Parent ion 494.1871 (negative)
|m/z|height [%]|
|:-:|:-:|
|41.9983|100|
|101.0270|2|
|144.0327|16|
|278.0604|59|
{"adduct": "[M-H]-", "formula": "C25H29N5O4S", "smiles": "O=C(NCCCN1CCCc2ccccc21)c1nnc(-c2ccc(S(=O)(=O)N3CCCC3)cc2)o1", "instrument": "Orbitrap ID-X, MSn scans merged into one pseudo-MS2", "collision_energy": "stepped or merged NCE 15/20/40/60"}
